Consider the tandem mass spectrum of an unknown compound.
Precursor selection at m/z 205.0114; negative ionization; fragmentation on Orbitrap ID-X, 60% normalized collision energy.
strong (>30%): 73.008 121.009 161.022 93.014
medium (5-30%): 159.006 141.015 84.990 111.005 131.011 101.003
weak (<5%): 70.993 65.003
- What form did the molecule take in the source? [M-H]-
- Empirical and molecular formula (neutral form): C8H5F3O3
- Molecular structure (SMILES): O=C(O)c1cc(O)cc(C(F)(F)F)c1
